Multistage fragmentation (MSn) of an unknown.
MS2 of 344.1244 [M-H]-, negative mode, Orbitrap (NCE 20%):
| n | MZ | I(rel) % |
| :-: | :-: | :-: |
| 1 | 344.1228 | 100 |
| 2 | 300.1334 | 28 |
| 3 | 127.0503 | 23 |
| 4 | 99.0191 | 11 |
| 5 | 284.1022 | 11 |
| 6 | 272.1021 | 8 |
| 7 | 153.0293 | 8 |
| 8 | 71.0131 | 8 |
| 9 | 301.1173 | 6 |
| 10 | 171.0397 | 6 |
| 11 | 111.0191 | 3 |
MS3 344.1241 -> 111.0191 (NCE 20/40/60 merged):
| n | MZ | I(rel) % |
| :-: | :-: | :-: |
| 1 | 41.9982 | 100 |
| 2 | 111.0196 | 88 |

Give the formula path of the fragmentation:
C17H18N3O5- -(C13H15NO3)-> C4H3N2O2-
Formula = C17H19N3O5
Class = Azolidines
Name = (S)-3-(1-(2-(5-methoxy-1H-indol-3-yl)ethyl)-2,5-dioxoimidazolidin-4-yl)propanoic acid
Smiles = COc1ccc2[nH]cc(CCN3C(=O)NC(CCC(=O)O)C3=O)c2c1
